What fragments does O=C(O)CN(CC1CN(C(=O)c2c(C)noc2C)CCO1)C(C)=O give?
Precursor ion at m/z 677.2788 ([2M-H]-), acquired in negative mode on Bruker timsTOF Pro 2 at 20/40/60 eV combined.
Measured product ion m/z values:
30-100% | 338.1367 [C15H20N3O6-]
5-30% | 140.0355 [C6H6NO3-]; 296.1262 [C13H18N3O5-]
